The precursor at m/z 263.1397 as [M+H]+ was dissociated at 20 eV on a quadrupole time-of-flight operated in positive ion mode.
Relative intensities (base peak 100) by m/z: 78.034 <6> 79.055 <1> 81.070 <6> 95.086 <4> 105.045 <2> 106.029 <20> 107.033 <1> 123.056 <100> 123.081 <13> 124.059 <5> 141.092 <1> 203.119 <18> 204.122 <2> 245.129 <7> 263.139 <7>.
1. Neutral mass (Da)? 262.1317
2. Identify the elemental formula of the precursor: C14H19N2O3+
3. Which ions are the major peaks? 245.129 C14H17N2O2+, 203.119 C12H15N2O+, 123.081 C8H11O+, 123.056 C6H7N2O+, 106.029 C6H4NO+, 95.086 C7H11+, 81.070 C6H9+, 78.034 C5H4N+
4. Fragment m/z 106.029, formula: C6H4NO+
5. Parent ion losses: H2O (water) to 245.129, C2H4O2 (acetic acid) to 203.119
6. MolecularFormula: C14H18N2O3
7. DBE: 7
8. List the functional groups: carboxylic acid; amide; pyridine
9. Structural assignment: O=C(O)CC1(NC(=O)c2ccccn2)CCCCC1
